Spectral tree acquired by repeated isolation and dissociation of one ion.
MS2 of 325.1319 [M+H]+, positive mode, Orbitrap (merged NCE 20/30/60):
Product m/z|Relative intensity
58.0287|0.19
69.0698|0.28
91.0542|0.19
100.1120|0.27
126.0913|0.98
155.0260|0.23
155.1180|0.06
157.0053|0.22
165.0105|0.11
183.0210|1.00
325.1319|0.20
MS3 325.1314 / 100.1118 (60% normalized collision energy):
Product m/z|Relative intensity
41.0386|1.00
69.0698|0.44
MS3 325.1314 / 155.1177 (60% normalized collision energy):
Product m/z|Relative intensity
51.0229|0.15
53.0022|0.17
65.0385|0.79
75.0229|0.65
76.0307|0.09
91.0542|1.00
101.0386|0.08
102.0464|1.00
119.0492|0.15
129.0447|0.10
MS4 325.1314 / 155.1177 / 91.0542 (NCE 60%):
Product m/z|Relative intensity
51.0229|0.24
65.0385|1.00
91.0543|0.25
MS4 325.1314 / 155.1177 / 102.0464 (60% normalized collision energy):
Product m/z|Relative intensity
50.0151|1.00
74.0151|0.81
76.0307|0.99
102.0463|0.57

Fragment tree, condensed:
C16H22ClN2O3+, minus C10H8ClNO3 gives C6H14N+
C16H22ClN2O3+, minus C8H7ClO2 gives C8H15N2O+, minus CH8N2O gives C7H7+
C16H22ClN2O3+, minus C8H7ClO2 gives C8H15N2O+, minus H9N2O gives C8H6+
Formula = C16H21ClN2O3
Name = 1-[(8-chloro-2,3-dihydro-1,4-benzodioxin-6-yl)methyl]-3-cyclopentyl-3-methylurea
Smiles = CN(C(=O)NCc1cc(Cl)c2c(c1)OCCO2)C1CCCC1
